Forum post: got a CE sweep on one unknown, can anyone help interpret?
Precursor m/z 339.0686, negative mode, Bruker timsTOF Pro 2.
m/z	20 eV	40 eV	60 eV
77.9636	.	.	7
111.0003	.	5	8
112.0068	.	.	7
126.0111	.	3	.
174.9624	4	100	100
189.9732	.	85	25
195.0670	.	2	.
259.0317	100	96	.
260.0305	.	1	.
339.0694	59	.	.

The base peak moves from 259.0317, C10H12ClN2O2S-, at the lowest energy to 174.9624, C6H4ClO2S-, at the highest.
ADDUCT: [M-H]-
FRAGMENTS: 259.0317 C10H12ClN2O2S-, 189.9732 C6H5ClNO2S-, 174.9624 C6H4ClO2S-
FORMULA: C14H17ClN4O2S
SMILES: O=S(=O)(c1cccc(Cl)c1)N1CCN(Cc2cnc[nH]2)CC1
